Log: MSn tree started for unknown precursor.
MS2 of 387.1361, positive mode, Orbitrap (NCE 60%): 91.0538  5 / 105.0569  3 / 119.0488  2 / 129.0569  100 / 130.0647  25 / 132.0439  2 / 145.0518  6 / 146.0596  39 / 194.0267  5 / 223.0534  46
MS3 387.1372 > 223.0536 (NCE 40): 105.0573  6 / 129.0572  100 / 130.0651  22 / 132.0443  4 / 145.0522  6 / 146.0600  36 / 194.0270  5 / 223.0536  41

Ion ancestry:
C20H23N2O4S+ -(C10H12O2)-> C10H11N2O2S+
How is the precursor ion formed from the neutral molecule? [M+H]+. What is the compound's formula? C20H22N2O4S. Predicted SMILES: CCOc1ccc(C(CO)N(C)S(=O)(=O)c2cccc3cnccc23)cc1. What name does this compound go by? N-[1-(4-ethoxyphenyl)-2-hydroxyethyl]-N-methylisoquinoline-5-sulfonamide.
